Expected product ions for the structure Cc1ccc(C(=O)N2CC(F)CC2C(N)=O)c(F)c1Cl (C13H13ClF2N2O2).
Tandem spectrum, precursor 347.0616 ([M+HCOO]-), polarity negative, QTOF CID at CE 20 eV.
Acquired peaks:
218.0349:4% / 238.0418:3% C12H10ClFNO- / 261.0428:51% C13H10ClN2O2- / 281.0479:100% C13H11ClFN2O2- / 282.0590:7%
